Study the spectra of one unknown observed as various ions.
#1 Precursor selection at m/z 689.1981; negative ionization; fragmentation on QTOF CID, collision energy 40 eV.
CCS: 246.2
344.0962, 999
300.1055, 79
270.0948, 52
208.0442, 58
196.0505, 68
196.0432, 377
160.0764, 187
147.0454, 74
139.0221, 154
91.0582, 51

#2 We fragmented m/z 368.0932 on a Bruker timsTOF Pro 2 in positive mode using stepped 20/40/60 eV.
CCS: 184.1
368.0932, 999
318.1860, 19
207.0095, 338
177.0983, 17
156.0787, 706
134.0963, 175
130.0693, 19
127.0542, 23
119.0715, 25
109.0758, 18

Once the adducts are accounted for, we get 345.1027 from 689.1981 as [2M-H]-, 345.1040 from 368.0932 as [M+Na]+.
1. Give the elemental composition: C18H19NO4S
2. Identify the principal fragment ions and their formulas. from the [2M-H]- precursor, 344.0962 C18H18NO4S-; 300.1055 C17H18NO2S-; 196.0432 C9H10NO2S-; 160.0764 C10H10NO-; 139.0221 C7H7OS-
3. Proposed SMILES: C(=O)(c1cc2c(s1)CCOC2)N(C)C(Cc1ccccc1)C(=O)O
